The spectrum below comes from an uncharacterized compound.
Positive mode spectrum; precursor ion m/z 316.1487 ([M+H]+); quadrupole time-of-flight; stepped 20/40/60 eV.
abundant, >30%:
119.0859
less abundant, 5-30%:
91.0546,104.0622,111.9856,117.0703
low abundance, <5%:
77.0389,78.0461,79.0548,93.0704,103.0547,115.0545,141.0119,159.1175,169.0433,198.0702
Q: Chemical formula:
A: C17H21N3OS
Q: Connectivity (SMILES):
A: CCc1ccc(CN(C(=O)c2csc(CN)n2)C2CC2)cc1
Q: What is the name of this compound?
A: 2-(aminomethyl)-N-cyclopropyl-N-[(4-ethylphenyl)methyl]-1,3-thiazole-4-carboxamide
